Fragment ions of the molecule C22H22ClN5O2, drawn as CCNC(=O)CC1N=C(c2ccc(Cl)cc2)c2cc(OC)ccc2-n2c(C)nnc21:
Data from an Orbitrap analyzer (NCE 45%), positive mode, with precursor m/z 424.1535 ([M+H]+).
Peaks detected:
109.0505:57 137.0151:63 270.0679:165 285.0795:265 302.1167:66 309.0804:48 310.0747:369 311.0824:158 323.0960:40 336.0897:125 337.0854:999 338.0930:247 351.0987:110 379.0964:132 424.1552:45
